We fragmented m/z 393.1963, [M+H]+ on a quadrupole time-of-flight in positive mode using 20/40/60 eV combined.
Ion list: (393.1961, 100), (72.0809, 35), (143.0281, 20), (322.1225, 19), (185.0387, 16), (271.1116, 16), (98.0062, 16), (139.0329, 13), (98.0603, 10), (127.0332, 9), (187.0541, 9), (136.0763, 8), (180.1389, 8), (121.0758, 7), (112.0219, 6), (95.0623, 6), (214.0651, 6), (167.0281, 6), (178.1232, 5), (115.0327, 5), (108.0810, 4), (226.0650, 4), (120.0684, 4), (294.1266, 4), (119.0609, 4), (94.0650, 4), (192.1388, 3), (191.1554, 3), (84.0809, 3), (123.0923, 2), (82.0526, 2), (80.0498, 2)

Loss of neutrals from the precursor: C4H9N (pyrrolidine) to 322.1225. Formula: C19H28N4O3S. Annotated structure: Cn1cc(S(=O)(=O)N2CCC3(CC2)CC3C(=O)N2CCCC2)c(C2CC2)n1.
